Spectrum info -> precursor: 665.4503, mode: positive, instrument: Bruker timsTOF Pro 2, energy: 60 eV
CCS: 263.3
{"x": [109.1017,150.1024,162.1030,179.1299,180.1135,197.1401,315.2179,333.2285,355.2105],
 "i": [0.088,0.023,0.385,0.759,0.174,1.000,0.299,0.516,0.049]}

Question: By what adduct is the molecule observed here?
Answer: [2M+H]+
Question: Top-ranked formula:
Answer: C18H28N4O2
Question: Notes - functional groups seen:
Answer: amide, alcohol
Question: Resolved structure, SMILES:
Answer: Cn1cnnc1C1CC(O)C(CNC(=O)C2CCC3(CC2)CC3)C1
Question: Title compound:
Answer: N-{[(1R,2R,4S)-2-hydroxy-4-(4-methyl-4H-1,2,4-triazol-3-yl)cyclopentyl]methyl}spiro[2.5]octane-6-carboxamide
